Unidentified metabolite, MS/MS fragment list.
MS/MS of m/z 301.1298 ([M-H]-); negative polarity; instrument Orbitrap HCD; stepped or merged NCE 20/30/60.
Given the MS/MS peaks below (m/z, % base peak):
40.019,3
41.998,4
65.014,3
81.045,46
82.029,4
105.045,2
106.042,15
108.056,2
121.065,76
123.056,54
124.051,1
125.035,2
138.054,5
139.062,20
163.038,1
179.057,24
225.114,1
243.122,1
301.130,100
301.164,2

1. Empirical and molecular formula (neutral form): C15H18N4O3
2. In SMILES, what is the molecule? CCc1ccc(OCC(=O)NNC(=O)c2cc(C)[nH]n2)cc1
